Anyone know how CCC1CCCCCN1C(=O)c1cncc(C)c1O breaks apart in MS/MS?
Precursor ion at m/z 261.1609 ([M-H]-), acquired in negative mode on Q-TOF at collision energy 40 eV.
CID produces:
S [> 30 %]: 107.0364 [C6H5NO-], 108.0446 [C6H6NO-], 261.1612 [C15H21N2O2-]
M [5–30 %]: 121.0534 [C7H7NO-], 134.0610, 136.0402 [C7H6NO2-], 177.0678 [C9H9N2O2-], 231.1132 [C13H15N2O2-]
W [≤ 5 %]: 133.0419 [C7H5N2O-], 135.0336 [C7H5NO2-], 151.0530 [C7H7N2O2-], 177.0742
CCS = 173.6
